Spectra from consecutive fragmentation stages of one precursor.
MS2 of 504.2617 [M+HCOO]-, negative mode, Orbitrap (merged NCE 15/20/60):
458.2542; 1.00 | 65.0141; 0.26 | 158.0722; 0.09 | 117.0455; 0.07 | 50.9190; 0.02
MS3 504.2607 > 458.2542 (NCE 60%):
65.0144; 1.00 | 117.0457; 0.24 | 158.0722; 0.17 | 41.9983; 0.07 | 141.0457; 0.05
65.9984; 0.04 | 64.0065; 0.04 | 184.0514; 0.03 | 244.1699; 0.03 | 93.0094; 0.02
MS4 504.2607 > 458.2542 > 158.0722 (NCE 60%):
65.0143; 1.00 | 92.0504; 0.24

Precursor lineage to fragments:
C28H34N5O4- -(CH2O2)-> C27H32N5O2- -(C18H24N2O2)-> C9H8N3-
State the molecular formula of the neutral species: C27H33N5O2
Putative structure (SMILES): Nc1c(C(=O)NCc2ccc(C(=O)NCCCC3CCCCC3)cc2)cnn1-c1ccccc1
